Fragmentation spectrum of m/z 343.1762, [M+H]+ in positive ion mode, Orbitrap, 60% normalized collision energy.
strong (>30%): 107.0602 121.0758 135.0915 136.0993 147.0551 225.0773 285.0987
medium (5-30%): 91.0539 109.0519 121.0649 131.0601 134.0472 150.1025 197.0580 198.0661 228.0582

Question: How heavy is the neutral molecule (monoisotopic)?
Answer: 342.1692
Question: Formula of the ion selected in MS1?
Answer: C18H23N4O3+
Question: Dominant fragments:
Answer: 285.0987 C14H13N4O3+; 225.0773 C12H9N4O+; 198.0661 C11H8N3O+; 136.0993 C8H12N2+; 135.0915 C8H11N2+
Question: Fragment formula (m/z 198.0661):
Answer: C11H8N3O+
Question: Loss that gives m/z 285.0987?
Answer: C4H10
Question: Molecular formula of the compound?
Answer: C18H22N4O3
Question: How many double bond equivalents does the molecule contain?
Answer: 10
Question: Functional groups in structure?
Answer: ester, amide, methoxy, aniline nitrogen, benzene ring
Question: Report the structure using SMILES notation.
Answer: CCN(c1ccc(NC(=O)c2cnc(C(=O)OC)cn2)cc1)C(C)C
